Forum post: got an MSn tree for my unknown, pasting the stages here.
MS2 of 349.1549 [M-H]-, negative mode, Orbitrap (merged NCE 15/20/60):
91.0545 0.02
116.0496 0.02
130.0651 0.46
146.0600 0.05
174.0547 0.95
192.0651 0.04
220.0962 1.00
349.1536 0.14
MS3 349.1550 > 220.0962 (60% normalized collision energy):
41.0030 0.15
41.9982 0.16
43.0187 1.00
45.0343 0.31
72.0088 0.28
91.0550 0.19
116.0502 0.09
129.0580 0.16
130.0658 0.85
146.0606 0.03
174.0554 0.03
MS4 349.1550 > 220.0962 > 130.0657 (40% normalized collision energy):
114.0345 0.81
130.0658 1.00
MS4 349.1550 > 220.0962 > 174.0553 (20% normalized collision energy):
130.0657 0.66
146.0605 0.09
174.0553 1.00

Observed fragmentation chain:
C21H21N2O3- -(C9H7N)-> C12H14NO3- -(C3H6O3)-> C9H8N-
C21H21N2O3- -(C9H7N)-> C12H14NO3- -(C2H6O)-> C10H8NO2-
{"formula": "C21H22N2O3", "smiles": "CCOC(=O)C(Cc1c[nH]c2ccccc12)NC(=O)c1ccc(C)cc1"}
